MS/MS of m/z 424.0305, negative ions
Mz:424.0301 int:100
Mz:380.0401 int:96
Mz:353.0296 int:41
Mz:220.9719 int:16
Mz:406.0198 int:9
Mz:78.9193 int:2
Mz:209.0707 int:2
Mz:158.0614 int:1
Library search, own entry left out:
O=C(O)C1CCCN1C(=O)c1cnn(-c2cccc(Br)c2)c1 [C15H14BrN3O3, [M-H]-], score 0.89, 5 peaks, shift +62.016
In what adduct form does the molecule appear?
[M-H]-
Proposed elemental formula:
C20H16BrN3O3
Which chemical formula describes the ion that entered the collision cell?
C20H15BrN3O3-
Indicative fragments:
78.9193 = bromide
How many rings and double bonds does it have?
14
Best-matching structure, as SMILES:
O=C(O)C1Cc2ccccc2CN1C(=O)c1cnn(-c2ccc(Br)cc2)c1
Instrument:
Bruker timsTOF Pro 2
Energy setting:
20 eV
Collision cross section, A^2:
196.4
